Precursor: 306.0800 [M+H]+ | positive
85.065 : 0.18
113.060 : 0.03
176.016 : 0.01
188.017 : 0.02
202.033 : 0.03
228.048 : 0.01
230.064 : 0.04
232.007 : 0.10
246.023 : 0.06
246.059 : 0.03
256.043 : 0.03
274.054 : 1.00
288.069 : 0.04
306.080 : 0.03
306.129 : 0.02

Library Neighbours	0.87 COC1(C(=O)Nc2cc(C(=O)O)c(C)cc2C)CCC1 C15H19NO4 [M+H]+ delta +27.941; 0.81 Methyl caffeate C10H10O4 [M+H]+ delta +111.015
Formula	C15H15NO4S
Smiles	COC1(C(=O)Nc2ccc3sc(C(=O)O)cc3c2)CCC1
Name	5-(1-methoxycyclobutaneamido)-1-benzothiophene-2-carboxylic acid
Instrument	Bruker timsTOF Pro 2
Collision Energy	20 eV
Ccs	172.9
